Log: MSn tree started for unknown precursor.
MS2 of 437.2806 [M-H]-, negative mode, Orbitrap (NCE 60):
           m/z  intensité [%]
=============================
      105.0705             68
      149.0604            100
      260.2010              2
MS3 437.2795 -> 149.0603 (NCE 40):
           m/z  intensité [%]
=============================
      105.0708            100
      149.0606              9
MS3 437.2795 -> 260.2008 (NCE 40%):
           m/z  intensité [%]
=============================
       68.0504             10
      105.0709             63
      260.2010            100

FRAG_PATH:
C27H37N2O3- -(C18H28N2O)-> C9H9O2-
C27H37N2O3- -(C10H11NO2)-> C17H26NO-
Question: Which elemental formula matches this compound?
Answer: C27H38N2O3
Question: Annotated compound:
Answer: Veledimex
Question: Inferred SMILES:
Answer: CCCC(N(NC(=O)c1cccc(OC)c1CC)C(=O)c1cc(C)cc(C)c1)C(C)(C)C
